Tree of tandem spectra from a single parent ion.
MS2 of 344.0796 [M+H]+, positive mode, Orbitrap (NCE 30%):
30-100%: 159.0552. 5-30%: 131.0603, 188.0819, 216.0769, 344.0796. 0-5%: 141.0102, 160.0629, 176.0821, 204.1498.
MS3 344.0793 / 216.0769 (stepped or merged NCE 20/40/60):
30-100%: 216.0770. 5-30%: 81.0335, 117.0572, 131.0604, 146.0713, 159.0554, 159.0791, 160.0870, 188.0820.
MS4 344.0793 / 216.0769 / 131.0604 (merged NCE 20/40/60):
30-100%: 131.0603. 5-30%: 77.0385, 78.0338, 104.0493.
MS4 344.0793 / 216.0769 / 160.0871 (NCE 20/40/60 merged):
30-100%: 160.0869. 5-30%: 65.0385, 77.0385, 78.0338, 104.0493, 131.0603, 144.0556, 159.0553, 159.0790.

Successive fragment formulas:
C17H15ClN3O3+, minus C6H5ClO gives C11H10N3O2+, minus C3H3NO2 gives C8H7N2+
C17H15ClN3O3+, minus C6H5ClO gives C11H10N3O2+, minus C2O2 gives C9H10N3+
1. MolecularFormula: C17H14ClN3O3
2. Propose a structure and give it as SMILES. c1cc(Cl)ccc1OCC(=O)NCc1nccnc1-c1ccoc1
